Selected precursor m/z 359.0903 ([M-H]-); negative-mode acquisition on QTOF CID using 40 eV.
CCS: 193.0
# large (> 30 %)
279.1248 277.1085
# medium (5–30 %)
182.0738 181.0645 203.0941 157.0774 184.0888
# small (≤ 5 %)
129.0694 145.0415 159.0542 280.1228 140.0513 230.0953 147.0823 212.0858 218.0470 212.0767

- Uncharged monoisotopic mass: 360.0989
- Molecular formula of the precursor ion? C17H16ClN4O3-
- What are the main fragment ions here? 279.1248 C16H15N4O-; 277.1085 C16H13N4O-; 203.0941 C10H11N4O-; 184.0888 C11H10N3-
- What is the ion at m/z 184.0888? C11H10N3-
- Neutral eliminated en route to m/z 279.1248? CHClO2
- Give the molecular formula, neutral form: C17H17ClN4O3
- Hydrogen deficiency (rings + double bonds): 11
- Groups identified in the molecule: carboxylic acid; amide; benzene ring; pyrrolidine; aryl chloride
- Annotated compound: (2R)-1-[1-(2-chlorophenyl)-5-cyclopropyl-1H-1,2,4-triazole-3-carbonyl]pyrrolidine-2-carboxylic acid
- Tentative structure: O=C(O)C1CCCN1C(=O)c1nc(C2CC2)n(-c2ccccc2Cl)n1
